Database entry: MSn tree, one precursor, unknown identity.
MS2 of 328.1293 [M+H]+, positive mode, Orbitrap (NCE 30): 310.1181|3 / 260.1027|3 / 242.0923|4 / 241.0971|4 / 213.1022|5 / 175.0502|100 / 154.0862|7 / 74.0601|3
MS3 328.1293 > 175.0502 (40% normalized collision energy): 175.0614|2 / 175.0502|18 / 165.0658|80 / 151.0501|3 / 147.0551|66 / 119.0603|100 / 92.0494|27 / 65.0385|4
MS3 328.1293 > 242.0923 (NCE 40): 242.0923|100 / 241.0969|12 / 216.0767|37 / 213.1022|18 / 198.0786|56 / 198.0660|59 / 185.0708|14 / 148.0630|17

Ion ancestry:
C17H18N3O4+ -(C8H11NO2)-> C9H7N2O2+
C17H18N3O4+ -(C4H6O2)-> C13H12N3O2+
Q: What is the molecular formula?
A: C17H17N3O4
Q: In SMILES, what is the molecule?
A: Cn1c(=O)[nH]c2ccc(C(=O)N3CCOC(c4ccco4)C3)cc21
Q: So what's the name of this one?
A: 6-[2-(furan-2-yl)morpholine-4-carbonyl]-1-methyl-2,3-dihydro-1H-1,3-benzodiazol-2-one
